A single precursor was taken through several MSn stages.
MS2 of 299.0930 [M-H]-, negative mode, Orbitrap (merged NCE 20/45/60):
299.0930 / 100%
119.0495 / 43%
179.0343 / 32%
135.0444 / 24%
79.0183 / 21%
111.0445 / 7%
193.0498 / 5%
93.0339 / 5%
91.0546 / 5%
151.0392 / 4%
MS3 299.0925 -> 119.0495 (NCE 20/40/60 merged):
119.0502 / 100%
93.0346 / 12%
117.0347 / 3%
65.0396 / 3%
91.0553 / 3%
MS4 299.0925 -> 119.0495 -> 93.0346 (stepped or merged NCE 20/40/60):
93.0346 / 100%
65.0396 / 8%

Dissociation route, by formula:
C17H15O5- -(C9H8O4)-> C8H7O- -(C2H2)-> C6H5O-
Question: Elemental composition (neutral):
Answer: C17H16O5
Question: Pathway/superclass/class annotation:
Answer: Shikimates and Phenylpropanoids / Flavonoids / Flavanones
Question: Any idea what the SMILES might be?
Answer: Cc1c(O)c(C)c2c(c1O)C(=O)CC(c1ccc(O)cc1)O2
Question: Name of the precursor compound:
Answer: Farrerol
